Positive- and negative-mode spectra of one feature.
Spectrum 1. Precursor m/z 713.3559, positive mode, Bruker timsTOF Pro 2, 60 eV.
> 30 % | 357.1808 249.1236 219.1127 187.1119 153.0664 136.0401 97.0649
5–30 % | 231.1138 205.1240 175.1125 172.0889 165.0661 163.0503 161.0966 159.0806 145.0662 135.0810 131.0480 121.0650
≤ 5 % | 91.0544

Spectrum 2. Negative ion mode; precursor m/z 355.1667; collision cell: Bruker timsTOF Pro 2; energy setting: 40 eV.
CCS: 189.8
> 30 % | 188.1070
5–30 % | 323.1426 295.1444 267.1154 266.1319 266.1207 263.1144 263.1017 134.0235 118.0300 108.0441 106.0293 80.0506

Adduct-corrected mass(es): 356.1743 from 713.3559 as [2M+H]+; 356.1740 from 355.1667 as [M-H]-.
FORMULA: C20H24N2O4
FRAGMENTS: from the [M-H]- precursor, 323.1426 C19H19N2O3-, 295.1444 C18H19N2O2-, 108.0441 C6H6NO-, 106.0293 C6H4NO-, 80.0506 C5H6N-
NAME: N-{[4-(2-methoxyphenyl)oxan-4-yl]methyl}-1-methyl-2-oxo-1,2-dihydropyridine-4-carboxamide
SMILES: C1CC(CNC(=O)c2ccn(C)c(=O)c2)(c2ccccc2OC)CCO1
